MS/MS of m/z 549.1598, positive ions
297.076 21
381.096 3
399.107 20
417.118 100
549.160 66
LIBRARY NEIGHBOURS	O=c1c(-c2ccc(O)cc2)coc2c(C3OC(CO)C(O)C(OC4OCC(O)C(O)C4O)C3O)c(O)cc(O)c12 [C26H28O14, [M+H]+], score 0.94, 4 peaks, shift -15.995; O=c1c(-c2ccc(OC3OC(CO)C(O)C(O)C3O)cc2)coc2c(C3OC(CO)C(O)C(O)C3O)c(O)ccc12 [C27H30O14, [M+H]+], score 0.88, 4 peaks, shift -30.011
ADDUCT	[M+H]+
FORMULA	C26H28O13
NEUTRAL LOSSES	C5H8O4 (an anhydropentose) to 417.118
CLASS	Phenylpropanoids and polyketides > Isoflavonoids
NP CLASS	Shikimates and Phenylpropanoids > Isoflavonoids
SMILES	O=c1c(-c2ccc(O)cc2)coc2c(C3OC(COC4OCC(O)C(O)C4O)C(O)C(O)C3O)c(O)ccc12
NAME	Puerarin 6''-O-xyloside
INSTRUMENT	Orbitrap ID-X
COLLISION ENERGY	NCE 20
